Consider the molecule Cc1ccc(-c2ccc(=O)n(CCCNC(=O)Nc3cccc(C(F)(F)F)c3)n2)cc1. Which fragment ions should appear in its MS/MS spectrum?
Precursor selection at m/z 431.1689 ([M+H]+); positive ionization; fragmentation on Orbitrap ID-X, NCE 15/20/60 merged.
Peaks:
270.1236	100	C15H16N3O2+
245.0895	7	C11H12F3N2O+
227.1179	32	C14H15N2O+
199.0865	38	C12H11N2O+
198.0788	2	C12H10N2O+
187.0866	7	C11H11N2O+
171.0920	6	C11H11N2+
171.0801	5
